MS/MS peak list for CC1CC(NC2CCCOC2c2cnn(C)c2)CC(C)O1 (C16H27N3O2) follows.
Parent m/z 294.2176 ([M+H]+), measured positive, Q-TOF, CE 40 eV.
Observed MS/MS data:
# DOMINANT (>30%)
69.070 [C5H9+]; 95.061 [C5H7N2+]; 165.103 [C9H13N2O+]; 167.119 [C9H15N2O+]
# INTERMEDIATE (5-30%)
83.061 [C4H7N2+]; 137.072 [C7H9N2O+]; 149.108 [C9H13N2+]; 164.119 [C9H14N3+]
CCS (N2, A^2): 173.7
